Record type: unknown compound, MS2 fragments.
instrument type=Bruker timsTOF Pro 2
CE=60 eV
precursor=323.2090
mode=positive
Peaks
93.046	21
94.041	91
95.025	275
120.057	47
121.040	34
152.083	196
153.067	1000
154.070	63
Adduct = [M+H]+
Neutral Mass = 322.2005
Precursor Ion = C16H27N4O3+
Fragments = 153.067 C7H9N2O2+; 152.083 C7H10N3O+; 95.025 C4H3N2O+
Formula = C16H26N4O3
Rdbe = 6
Groups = amide; lactam; methoxy; pyrazole
Smiles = COCCn1ccc(C(=O)N2CCCNC(=O)C2CC(C)C)n1
